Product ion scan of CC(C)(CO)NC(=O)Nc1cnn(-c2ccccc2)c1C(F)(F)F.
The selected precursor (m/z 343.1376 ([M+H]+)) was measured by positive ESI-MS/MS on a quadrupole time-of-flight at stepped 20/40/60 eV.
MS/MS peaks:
**STRONG [>30%]** 211.062,214.042,231.068,234.048,251.074,271.081
**MEDIUM [5-30%]** 90.092,343.138
